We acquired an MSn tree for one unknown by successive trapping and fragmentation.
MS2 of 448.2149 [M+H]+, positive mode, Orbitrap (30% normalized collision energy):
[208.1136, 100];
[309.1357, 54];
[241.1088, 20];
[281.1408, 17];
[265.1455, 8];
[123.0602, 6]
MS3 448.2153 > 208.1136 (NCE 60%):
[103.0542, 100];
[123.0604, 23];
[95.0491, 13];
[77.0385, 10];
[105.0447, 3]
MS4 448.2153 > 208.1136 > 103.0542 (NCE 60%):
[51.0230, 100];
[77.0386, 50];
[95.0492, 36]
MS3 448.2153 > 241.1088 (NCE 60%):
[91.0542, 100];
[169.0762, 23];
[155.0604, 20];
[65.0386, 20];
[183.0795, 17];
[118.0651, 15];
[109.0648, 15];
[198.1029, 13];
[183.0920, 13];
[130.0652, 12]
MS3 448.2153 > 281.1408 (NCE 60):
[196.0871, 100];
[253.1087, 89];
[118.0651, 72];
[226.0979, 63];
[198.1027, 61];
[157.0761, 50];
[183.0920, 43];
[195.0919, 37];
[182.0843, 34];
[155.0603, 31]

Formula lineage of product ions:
C25H27FN5O2+ -(C13H12N4O)-> C12H15FNO+ -(C4H8FNO)-> C8H7+
C25H27FN5O2+ -(C12H14FNO)-> C13H13N4O+
formula	C25H26FN5O2
smiles	Cc1ccc(-n2cc3c(C)nn(CCCC(=O)NCCc4ccc(F)cc4)c(=O)c3n2)cc1
name	K-Ras-PDEdelta-IN-1
